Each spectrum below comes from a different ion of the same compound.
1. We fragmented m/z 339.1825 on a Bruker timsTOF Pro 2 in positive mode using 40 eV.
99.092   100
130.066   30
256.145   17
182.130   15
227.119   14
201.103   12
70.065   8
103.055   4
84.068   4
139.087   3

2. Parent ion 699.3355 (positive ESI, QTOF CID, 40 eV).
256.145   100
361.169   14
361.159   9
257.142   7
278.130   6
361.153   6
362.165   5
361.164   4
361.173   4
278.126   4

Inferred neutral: 338.1752 from 339.1825 as [M+H]+, 338.1731 from 699.3355 as [2M+Na]+
Empirical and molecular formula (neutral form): C19H22N4O2
What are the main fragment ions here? from the [M+H]+ precursor, 256.145 C15H18N3O+; 227.119 C14H15N2O+; 182.130 C9H16N3O+; 130.066 C9H8N+; 99.092 C5H11N2+
Report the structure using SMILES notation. Cc1cc(CN2CCN(C(=O)CCc3ccc(C#N)cc3)CC2)no1
